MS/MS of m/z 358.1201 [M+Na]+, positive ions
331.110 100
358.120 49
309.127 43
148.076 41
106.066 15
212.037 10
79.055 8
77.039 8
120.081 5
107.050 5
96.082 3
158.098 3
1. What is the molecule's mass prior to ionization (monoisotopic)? 335.1304
2. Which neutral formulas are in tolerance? C16H21N3O3S (+1.5 ppm), C10H22N7O2PS (+4.6 ppm), C13H25N3O3S2 (-8.5 ppm); 58 CHNOPSFCl formulas within 10 ppm
3. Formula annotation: C16H21N3O3S
4. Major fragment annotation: 331.110 C15H20N2NaO3S+, 309.127 C15H21N2O3S+, 148.076 C9H10NO+
5. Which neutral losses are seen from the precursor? CHN (hydrogen cyanide) to 331.110
6. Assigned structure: CC(=O)Nc1cc(S(=O)(=O)N(C)C(C)(C#N)C2CC2)ccc1C
7. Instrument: Bruker timsTOF Pro 2
8. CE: 20/40/60 eV combined
9. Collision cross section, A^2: 263.1
